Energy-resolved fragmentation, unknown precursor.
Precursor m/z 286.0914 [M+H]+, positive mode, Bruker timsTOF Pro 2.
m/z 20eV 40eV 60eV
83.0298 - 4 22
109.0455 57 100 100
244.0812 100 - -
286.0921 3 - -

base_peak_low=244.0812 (C11H15FNO2S+); base_peak_high=109.0455 (C7H6F+)
1. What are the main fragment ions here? 244.0812 C11H15FNO2S+, 109.0455 C7H6F+
2. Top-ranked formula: C13H16FNO3S
3. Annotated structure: CC(=O)N(Cc1ccccc1F)C1CCS(=O)(=O)C1
